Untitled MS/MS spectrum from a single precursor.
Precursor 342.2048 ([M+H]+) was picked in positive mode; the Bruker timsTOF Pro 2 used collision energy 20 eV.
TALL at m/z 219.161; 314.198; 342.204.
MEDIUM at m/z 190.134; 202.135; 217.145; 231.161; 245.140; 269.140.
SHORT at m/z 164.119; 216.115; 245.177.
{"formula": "C17H23N7O", "smiles": "CCn1nncc1C(=O)N1CC(c2nc(C3CC3)n[nH]2)C(C2CC2)C1"}
